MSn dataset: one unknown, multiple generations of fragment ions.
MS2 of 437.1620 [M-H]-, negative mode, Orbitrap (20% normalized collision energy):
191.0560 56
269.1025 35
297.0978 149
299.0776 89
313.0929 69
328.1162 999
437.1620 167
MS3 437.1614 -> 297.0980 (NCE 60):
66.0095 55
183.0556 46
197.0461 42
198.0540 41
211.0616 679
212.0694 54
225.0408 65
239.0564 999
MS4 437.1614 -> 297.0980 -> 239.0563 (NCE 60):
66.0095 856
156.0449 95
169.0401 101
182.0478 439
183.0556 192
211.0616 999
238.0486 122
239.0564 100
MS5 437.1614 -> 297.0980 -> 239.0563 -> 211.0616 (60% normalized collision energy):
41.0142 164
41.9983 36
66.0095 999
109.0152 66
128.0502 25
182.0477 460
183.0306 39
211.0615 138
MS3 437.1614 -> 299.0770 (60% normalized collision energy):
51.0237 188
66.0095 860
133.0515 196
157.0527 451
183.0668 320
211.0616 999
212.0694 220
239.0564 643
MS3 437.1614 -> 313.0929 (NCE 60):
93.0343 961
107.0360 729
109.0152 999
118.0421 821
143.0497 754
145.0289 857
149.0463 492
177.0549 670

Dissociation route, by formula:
C23H22FN4O4- -(C8H9FO)-> C15H13N4O3- -(C3H6O)-> C12H7N4O2- -(CO)-> C11H7N4O-
C23H22FN4O4- -(C9H11F)-> C14H11N4O4-
C23H22FN4O4- -(C8H9F)-> C15H13N4O4-
{"formula": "C23H23FN4O4", "smiles": "CCOc1cc(C2C(C(=O)OC)=C(C)Nc3ncnn32)ccc1OCc1ccccc1F"}
